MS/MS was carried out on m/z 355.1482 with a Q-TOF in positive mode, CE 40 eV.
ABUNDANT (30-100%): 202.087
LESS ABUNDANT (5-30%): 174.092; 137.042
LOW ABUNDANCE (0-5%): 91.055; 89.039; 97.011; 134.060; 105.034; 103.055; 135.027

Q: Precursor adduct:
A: [M+H]+
Q: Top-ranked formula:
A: C20H22N2O2S
Q: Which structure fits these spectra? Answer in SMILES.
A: O=C1CCCN1Cc1ccc(C(=O)N2CCCC2c2cccs2)cc1
